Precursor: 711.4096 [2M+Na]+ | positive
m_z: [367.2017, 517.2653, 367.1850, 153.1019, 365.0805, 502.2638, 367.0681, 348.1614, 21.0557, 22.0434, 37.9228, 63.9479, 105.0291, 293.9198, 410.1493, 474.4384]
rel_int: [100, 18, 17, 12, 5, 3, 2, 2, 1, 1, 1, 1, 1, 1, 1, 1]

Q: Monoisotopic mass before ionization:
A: 344.2100
Q: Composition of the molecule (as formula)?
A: C20H28N2O3
Q: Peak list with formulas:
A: 153.1019 C8H13N2O+
Q: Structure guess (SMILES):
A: NC(=O)C1CCC(C(=O)N2CCCCC2CCCc2ccccc2)O1
Q: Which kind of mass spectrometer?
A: Bruker timsTOF Pro 2
Q: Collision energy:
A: 40 eV
Q: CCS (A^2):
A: 251.4
